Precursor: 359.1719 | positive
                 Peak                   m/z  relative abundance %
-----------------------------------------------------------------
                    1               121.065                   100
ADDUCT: [M+H]+
NEUTRAL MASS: 358.1641
FORMULA: C18H22N4O4
FRAGMENTS: 121.065 C8H9O+
SMILES: COc1ccc(Cn2cc(C(=O)N3CCOC(CC(N)=O)C3)cn2)cc1
NAME: 2-(4-{1-[(4-methoxyphenyl)methyl]-1H-pyrazole-4-carbonyl}morpholin-2-yl)acetamide
INSTRUMENT: Bruker timsTOF Pro 2
COLLISION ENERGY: 40 eV
CCS: 190.1
